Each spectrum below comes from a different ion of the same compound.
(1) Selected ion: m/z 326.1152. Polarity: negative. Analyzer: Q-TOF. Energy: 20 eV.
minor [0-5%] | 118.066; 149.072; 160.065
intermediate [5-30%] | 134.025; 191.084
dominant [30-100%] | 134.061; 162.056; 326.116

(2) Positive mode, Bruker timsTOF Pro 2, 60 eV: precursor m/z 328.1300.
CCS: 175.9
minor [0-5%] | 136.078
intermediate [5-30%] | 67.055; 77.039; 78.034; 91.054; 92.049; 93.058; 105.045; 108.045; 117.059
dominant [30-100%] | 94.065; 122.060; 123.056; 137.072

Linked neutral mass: 327.1225 from 326.1152 as [M-H]-, 327.1227 from 328.1300 as [M+H]+
formula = C17H17N3O4
fragments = from the [M-H]- precursor, 191.084 C10H11N2O2-, 162.056 C9H8NO2-, 134.061 C8H8NO-, 134.025 C7H4NO2-, 118.066 C8H8N-
smiles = COc1ccc(CNC(=O)C(C)n2c(=O)oc3ccccc32)cn1
